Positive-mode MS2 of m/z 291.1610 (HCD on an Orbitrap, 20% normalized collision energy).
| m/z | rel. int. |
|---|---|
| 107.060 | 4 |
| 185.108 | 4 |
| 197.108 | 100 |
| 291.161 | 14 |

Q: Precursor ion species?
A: [M+H]+
Q: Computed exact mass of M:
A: 290.1531
Q: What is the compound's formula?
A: C18H18N4
Q: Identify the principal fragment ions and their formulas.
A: 197.108 C13H13N2+; 185.108 C12H13N2+; 107.060 C6H7N2+
Q: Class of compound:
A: Benzenoids > Benzene and substituted derivatives > Benzylamines
Q: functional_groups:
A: benzene ring; pyridine
Q: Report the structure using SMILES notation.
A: c1ccc(NCc2ccc(CNc3ccccn3)cc2)nc1
